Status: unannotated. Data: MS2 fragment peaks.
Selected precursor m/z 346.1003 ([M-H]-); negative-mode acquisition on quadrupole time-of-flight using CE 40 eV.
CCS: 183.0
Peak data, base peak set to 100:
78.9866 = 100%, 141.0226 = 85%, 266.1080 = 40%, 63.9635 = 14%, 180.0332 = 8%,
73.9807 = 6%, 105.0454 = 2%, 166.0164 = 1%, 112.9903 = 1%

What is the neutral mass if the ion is [M-H]-? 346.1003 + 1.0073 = 347.1076 Da.
84 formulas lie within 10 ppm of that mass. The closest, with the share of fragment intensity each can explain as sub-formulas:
C9H19F2N5O5S +0.2 ppm, 99%
C14H22ClN3O3S +1.5 ppm, 100%
C13H22N3O4PS +2.1 ppm, 100%
C12H18FN5O4S +3.5 ppm, 100%
C13H27Cl2NO3S -3.7 ppm, 99%
C14H22ClN3O3S and C13H22N3O4PS explain the fragments about equally well. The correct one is C14H22ClN3O3S (+1.5 ppm, RDBE 5).
Can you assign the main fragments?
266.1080 C13H17ClN3O-, loss of CH4O2S
180.0332 C8H7ClN3-, loss of C6H14O3S
141.0226 C6H6ClN2-, loss of C8H15NO3S
78.9866 CH3O2S-, loss of C13H18ClN3O
63.9635 O2S-, loss of C14H21ClN3O
Possible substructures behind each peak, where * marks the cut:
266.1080 *C(CC)(CC)CNC(=O)c1[nH]nc(C2CC2)c1Cl
141.0226 *c1[nH]nc(C2CC2)c1Cl
78.9866 *S(C)(=O)=O
Assigned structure CCC(CC)(CNC(=O)c1[nH]nc(C2CC2)c1Cl)S(C)(=O)=O; molecular formula C14H22ClN3O3S.
